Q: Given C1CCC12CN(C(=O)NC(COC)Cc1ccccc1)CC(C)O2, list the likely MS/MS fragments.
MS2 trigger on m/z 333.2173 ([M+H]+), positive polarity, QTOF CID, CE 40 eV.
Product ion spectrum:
{mz:67.055; y:7 | mz:84.045; y:29 | mz:84.082; y:4 | mz:85.066; y:100 | mz:91.055; y:28 | mz:96.081; y:9 | mz:114.092; y:27 | mz:115.055; y:5 | mz:117.071; y:47 | mz:124.113; y:57 | mz:131.049; y:4 | mz:134.097; y:6 | mz:142.123; y:66 | mz:217.134; y:5 | mz:273.161; y:9 | mz:301.192; y:65}
